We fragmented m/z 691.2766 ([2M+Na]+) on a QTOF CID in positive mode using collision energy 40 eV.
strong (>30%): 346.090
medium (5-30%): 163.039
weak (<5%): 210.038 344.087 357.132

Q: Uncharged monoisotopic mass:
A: 334.1430
Q: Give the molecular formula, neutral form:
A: C19H18N4O2
Q: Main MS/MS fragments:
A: 357.132 C19H18N4NaO2+
Q: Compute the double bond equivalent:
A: 13
